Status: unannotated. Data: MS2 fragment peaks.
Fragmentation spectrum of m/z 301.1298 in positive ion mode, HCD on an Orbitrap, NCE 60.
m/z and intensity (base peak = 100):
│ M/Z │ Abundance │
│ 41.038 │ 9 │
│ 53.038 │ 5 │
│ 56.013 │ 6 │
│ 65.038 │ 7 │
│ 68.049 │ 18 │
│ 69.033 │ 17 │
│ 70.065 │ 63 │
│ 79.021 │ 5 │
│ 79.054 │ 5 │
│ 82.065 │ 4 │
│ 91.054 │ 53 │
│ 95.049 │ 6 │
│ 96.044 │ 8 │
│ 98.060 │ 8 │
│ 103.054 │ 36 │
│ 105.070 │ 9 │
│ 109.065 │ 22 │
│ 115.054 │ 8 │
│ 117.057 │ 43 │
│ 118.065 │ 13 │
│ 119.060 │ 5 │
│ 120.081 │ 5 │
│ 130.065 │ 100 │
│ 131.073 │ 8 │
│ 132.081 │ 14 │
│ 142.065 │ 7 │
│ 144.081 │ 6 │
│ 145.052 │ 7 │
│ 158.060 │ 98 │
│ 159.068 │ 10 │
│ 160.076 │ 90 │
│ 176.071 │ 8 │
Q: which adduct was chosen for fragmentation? [M+H]+. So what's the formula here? C15H16N4O3. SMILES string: c1(C(=O)N2CCC(C(=O)O)C2)cn(-c2cccc(C)c2)nn1.
